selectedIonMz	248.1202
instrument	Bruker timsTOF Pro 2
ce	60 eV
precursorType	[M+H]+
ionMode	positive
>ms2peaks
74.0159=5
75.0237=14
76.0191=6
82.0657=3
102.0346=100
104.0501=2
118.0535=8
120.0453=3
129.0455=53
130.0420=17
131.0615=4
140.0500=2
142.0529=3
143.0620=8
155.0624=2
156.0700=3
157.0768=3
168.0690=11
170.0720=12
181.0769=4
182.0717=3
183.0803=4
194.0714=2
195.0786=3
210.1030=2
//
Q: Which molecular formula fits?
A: C13H14FN3O
Q: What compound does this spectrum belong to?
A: [(2S,4S)-4-fluoro-1-(quinoxalin-2-yl)pyrrolidin-2-yl]methanol
Q: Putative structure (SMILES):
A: OCC1CC(F)CN1c1cnc2ccccc2n1
